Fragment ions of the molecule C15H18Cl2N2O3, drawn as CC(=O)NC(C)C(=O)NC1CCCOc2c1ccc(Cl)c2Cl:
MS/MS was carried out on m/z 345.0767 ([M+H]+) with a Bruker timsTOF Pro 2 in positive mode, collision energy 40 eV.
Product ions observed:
small (up to 5%): 86.061 114.056 115.055 116.062
medium (5 to 30%): 144.058 151.032 158.977 174.972 179.027
large (over 30%): 145.066 180.034 215.004
Collision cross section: 179.6
